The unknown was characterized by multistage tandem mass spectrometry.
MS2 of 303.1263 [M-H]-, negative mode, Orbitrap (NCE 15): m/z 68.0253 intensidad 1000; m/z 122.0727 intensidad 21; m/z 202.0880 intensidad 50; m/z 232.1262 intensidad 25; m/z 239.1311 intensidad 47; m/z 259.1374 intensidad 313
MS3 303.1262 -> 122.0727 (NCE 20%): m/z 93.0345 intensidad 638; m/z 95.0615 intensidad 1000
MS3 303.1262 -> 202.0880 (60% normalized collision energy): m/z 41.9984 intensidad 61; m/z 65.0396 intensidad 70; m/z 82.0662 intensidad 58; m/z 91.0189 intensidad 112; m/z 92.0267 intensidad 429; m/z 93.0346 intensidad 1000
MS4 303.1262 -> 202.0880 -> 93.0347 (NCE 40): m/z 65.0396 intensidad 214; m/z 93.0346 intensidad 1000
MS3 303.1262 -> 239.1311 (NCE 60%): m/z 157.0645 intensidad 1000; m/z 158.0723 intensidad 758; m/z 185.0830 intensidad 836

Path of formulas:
C15H16FN4O2- -(C9H8FNO2)-> C6H8N3-
C15H16FN4O2- -(C3H4FN3)-> C12H12NO2-
1. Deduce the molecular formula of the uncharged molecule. C15H17FN4O2
2. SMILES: O=C(O)C(c1ccccc1F)N1CCCC(n2cncn2)C1
3. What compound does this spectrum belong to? 2-(2-fluorophenyl)-2-[3-(1H-1,2,4-triazol-1-yl)piperidin-1-yl]acetic acid
